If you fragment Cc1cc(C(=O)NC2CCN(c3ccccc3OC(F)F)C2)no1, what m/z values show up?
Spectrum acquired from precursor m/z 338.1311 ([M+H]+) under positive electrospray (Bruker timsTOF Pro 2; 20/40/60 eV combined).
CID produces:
strong (>30%): 338.1320 172.0761
medium (5-30%): 298.1191 212.0888 179.0821 110.0242 144.0814 152.0512 151.0497 170.0562 133.0527 120.0451
weak (<5%): 132.0452 192.0826 123.0551 162.0920
